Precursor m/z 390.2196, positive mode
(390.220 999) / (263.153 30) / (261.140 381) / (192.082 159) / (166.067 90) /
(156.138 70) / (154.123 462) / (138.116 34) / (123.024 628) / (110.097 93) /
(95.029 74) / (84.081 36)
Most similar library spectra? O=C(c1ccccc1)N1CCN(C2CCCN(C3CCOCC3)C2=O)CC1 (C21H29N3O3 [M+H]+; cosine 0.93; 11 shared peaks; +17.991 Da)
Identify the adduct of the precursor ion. [M+H]+
Formulas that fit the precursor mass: C16H31F4N3OS (-0.2 ppm), C21H28FN3O3 (+2.2 ppm), C21H31N3O2S (-3.5 ppm), C18H32FN3O3S (-6.5 ppm), C10H32N9O3PS (+9.5 ppm); 63 CHNOPSFCl formulas within 10 ppm
Proposed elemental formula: C21H28FN3O3
Peak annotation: 261.140 C15H18FN2O+; 192.082 C11H11FNO+; 166.067 C9H9FNO+; 156.138 C9H18NO+; 154.123 C9H16NO+; 123.024 C7H4FO+; 110.097 C7H12N+; 95.029 C6H4F+
Do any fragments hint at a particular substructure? 84.081 = tetrahydropyridinium (piperidine type)
Which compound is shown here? 3-[4-(2-fluorobenzoyl)piperazin-1-yl]-1-(oxan-4-yl)piperidin-2-one
Candidate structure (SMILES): O=C(c1ccccc1F)N1CCN(C2CCCN(C3CCOCC3)C2=O)CC1
MS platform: Bruker timsTOF Pro 2
Energy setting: 20/40/60 eV combined
Collision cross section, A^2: 199.6
